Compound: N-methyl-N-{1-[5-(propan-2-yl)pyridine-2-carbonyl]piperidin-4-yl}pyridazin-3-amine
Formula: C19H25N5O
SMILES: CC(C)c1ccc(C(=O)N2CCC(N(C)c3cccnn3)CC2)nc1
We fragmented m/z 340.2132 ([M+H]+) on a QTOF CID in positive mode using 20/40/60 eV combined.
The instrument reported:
dominant [over 30%]:
120.0813 148.0762 231.1495 340.2136
intermediate [5 to 30%]:
77.0392 91.0548 93.0705 110.0719 138.0919 177.1030
minor [up to 5%]:
92.0525 103.0547
Collision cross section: 181.0
